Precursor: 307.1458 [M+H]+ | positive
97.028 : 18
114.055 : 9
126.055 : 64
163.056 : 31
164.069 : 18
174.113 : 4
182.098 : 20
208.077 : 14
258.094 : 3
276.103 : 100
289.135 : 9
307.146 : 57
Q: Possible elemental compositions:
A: C17H23O3P (+0.1 ppm), C16H19FN2O3 (+1.8 ppm), C12H23F4O2P (+4.4 ppm), C11H19F5N2O2 (+6.1 ppm); 32 CHNOPSFCl formulas within 10 ppm
Q: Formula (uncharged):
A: C16H19FN2O3
Q: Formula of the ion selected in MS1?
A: C16H20FN2O3+
Q: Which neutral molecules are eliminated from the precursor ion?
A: CH5N (methylamine) to 276.103
Q: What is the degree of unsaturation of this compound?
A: 8
Q: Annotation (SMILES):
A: c1ccc(F)cc1OC1CCN(C(=O)C2(C(=O)NC)CC2)C1
Q: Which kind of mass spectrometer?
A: Bruker timsTOF Pro 2
Q: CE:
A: 20 eV
Q: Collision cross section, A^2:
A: 170.5
